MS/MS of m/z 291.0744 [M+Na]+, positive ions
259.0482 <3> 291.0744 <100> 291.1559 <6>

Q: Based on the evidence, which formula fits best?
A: C15H12N2O3
Q: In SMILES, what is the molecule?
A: COC(=O)c1[nH]c(=O)c2ccccc2c1-c1ccc[nH]1
Q: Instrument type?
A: Orbitrap ID-X
Q: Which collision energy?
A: NCE 20%
